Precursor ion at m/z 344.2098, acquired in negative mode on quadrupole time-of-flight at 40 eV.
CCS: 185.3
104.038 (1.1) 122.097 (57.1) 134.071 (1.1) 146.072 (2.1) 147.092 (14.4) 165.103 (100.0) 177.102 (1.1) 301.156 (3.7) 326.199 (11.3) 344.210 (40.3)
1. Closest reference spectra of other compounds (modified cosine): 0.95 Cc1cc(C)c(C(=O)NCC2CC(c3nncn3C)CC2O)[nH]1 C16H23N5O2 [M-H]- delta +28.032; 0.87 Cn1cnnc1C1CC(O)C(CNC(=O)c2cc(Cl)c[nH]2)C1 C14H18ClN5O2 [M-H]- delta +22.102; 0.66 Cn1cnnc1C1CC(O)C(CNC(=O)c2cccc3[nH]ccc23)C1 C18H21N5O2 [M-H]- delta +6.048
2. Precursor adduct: [M-H]-
3. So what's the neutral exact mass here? 345.2165
4. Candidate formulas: C18H27N5O2 (+1.7 ppm), C16H32N3O3P (-3.0 ppm), C17H32ClN3O2 (-3.6 ppm); 19 CHNOPSFCl formulas within 10 ppm
5. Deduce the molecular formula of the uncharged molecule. C18H27N5O2
6. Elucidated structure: CC(C)Cc1c[nH]c(C(=O)NCC2CC(c3nncn3C)CC2O)c1
